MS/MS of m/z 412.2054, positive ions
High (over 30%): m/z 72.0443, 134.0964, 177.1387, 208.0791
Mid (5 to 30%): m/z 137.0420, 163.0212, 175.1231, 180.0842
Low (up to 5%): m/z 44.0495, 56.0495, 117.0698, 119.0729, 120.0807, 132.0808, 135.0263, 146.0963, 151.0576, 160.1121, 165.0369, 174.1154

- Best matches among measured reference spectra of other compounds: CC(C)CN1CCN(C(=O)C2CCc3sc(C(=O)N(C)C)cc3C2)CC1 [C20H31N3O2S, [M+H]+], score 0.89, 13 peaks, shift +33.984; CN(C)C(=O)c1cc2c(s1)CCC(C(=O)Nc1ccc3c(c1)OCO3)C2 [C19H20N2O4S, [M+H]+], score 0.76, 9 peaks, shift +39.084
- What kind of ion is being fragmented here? [M+H]+
- Neutral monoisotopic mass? 411.1980
- Elemental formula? C23H29N3O2S
- Which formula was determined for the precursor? C23H30N3O2S+
- Fragment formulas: 208.0791 C11H14NOS+; 177.1387 C11H17N2+; 163.0212 C9H7OS+; 134.0964 C9H12N+; 72.0443 C3H6NO+
- Identify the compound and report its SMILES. Cc1cccc(N2CCN(C(=O)C3CCc4sc(C(=O)N(C)C)cc4C3)CC2)c1
- So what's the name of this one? N,N-DIMETHYL-5-[4-(3-METHYLPHENYL)PIPERAZINE-1-CARBONYL]-4,5,6,7-TETRAHYDRO-1-BENZOTHIOPHENE-2-CARBOXAMIDE
- Instrument: Orbitrap ID-X
- Collision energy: 60% (normalized)
